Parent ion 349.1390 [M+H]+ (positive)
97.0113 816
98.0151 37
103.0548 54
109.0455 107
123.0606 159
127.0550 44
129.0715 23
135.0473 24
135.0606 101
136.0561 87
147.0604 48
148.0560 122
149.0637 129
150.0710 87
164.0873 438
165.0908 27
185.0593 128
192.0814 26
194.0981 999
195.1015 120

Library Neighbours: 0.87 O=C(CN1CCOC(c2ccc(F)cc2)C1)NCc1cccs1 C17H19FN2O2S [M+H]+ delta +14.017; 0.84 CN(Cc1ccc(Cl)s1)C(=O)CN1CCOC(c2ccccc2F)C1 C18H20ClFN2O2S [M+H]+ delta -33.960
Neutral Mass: 348.1308
Formula: C18H21FN2O2S
Smiles: CN(Cc1ccsc1)C(=O)CN1CCOC(c2ccc(F)cc2)C1
Instrument: Bruker timsTOF Pro 2
Collision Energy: 40 eV
Ccs: 185.5
